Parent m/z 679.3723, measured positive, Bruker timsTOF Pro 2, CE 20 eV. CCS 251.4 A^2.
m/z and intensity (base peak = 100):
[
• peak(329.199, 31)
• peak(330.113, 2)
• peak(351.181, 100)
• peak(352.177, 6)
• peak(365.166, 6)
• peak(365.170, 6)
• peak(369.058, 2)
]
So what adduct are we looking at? [2M+Na]+
Chemical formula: C18H24N4O2
